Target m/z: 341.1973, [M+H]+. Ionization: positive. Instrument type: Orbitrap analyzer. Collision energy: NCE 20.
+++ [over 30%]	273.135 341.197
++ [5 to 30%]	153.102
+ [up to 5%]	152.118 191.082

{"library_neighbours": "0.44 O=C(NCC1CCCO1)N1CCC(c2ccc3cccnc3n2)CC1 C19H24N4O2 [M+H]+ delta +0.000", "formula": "C19H24N4O2", "smiles": "Cc1cnn(CC2CN(C(=O)c3ccc(OC4CCCC4)nc3)C2)c1"}
